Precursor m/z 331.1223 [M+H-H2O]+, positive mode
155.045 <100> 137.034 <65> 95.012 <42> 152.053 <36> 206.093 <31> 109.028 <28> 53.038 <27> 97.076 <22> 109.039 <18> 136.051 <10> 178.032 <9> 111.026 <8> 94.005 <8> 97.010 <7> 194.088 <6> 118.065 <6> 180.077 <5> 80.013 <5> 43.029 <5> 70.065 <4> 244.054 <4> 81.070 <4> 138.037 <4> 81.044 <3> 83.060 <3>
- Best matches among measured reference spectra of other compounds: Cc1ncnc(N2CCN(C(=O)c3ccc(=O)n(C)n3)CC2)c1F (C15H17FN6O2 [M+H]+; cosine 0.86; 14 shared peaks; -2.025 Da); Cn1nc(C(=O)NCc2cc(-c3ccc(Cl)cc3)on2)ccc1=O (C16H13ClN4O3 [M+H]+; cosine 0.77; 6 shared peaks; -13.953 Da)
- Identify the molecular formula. C16H20N4O3S
- Major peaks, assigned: 206.093 C10H12N3O2+, 178.032 C9H8NOS+, 152.053 C8H10NS+, 137.034 C6H5N2O2+, 136.051 C6H6N3O+, 109.039 C5H5N2O+, 97.076 C5H9N2+, 53.038 C4H5+
- Substructure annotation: amide, alcohol, tertiary amine, piperazine, thiophene
- Predicted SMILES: Cn1nc(C(=O)N2CCN(CC(O)c3cccs3)CC2)ccc1=O
- MS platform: Orbitrap ID-X
- Collision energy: NCE 60
